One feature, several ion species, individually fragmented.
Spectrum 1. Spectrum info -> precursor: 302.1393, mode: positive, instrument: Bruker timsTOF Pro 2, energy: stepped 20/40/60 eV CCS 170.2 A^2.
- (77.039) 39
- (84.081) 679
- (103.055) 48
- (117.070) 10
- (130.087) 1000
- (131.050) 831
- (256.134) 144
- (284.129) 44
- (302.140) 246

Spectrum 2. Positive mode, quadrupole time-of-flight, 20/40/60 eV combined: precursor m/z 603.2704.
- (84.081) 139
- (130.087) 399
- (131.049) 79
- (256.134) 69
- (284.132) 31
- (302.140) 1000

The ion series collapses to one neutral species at 301.1320 from 302.1393 as [M+H]+, 301.1316 from 603.2704 as [2M+H]+.
Suggest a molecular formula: C17H19NO4. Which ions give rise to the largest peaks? from the [2M+H]+ precursor, 302.140 C17H20NO4+; 256.134 C16H18NO2+; 131.049 C9H7O+; 130.087 C6H12NO2+; 84.081 C5H10N+. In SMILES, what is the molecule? O=C(O)C1CCCCN1C(=O)CCc1cc2ccccc2o1.
